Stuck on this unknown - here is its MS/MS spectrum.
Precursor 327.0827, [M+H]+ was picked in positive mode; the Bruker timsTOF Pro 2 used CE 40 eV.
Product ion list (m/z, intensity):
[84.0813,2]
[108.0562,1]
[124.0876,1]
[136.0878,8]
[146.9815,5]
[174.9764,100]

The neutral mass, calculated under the [M+H]+ assumption, is 327.0827 - 1.0073 = 326.0754 Da.
10 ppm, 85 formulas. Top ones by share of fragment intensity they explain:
C9H11ClN10O2 -0.2 ppm, 100%
C13H14N2O8 +1.3 ppm, 100%
C14H18N2O3S2 -1.4 ppm, 100%
C14H13ClF2N4O +2.5 ppm, 100%
Coverage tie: C14H13ClF2N4O and C13H14N2O8. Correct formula C14H13ClF2N4O, mass error +2.5 ppm, RDBE 9.
Main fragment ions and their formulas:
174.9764 C7H2ClF2O+, loss of C7H12N4
146.9815 C6H2ClF2+, loss of C8H12N4O
These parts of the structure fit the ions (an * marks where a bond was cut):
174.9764 *C(=O)c1ccc(F)c(Cl)c1F
146.9815 *c1ccc(F)c(Cl)c1F
What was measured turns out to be O=C(c1ccc(F)c(Cl)c1F)N1CCCCC1c1nc[nH]n1, i.e. C14H13ClF2N4O.
